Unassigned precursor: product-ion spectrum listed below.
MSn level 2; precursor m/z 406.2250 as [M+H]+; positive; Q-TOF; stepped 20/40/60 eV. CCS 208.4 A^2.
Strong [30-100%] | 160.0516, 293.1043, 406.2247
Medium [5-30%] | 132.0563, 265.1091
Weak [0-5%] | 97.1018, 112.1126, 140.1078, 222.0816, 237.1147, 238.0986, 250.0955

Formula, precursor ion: C23H28N5O2+
The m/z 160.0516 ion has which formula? C8H6N3O+
What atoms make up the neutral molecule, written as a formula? C23H27N5O2
Key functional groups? amide; benzene ring; pyridine; piperidine; pyrazole
Elucidated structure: Cc1ccc(C(=O)N2CC(C)CC(C)C2)cc1NC(=O)c1cnc2c(cnn2C)c1
